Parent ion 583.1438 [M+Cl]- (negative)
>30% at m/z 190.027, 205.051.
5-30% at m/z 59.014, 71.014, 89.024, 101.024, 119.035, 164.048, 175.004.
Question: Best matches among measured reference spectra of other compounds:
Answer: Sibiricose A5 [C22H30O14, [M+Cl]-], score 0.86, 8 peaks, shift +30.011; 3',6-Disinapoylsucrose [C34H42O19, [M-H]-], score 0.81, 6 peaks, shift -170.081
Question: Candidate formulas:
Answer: C23H32O15 (+0.5 ppm), C15H28Cl2F6N10O (+2.8 ppm), C20H29F5N4O6S (+2.9 ppm), C16H31F6N6O4PS (-4.6 ppm), C29H35ClFO3PS (+4.9 ppm); 306 CHNOPSFCl formulas within 5 ppm
Question: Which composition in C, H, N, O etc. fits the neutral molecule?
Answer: C23H32O15
Question: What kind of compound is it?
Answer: Phenylpropanoids and polyketides > Cinnamic acids and derivatives > Hydroxycinnamic acids and derivatives
Question: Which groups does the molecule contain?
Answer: ester, phenol, alcohol, methoxy, glycoside, benzene ring
Question: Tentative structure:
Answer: COc1cc(C=CC(=O)OC2C(O)C(CO)OC2(CO)OC2OC(CO)C(O)C(O)C2O)cc(OC)c1O
Question: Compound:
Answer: Sibiricose A6
Question: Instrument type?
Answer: Orbitrap ID-X
Question: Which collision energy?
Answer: NCE 60
